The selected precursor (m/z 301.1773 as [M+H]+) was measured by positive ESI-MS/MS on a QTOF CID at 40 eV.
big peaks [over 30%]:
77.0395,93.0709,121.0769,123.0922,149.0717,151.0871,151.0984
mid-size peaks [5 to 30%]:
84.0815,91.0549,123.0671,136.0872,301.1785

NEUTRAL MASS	300.1699
CANDIDATE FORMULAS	C7H22ClFN10 (-0.4 ppm), C15H20N6O (+0.5 ppm), C9H22F2N6O3 (-7.1 ppm), C17H26F2S (-7.7 ppm); 22 CHNOPSFCl formulas within 10 ppm
FORMULA	C15H20N6O
SMILES	CCc1nnc(C)cc1C(=O)N1CCCCC1c1nc[nH]n1
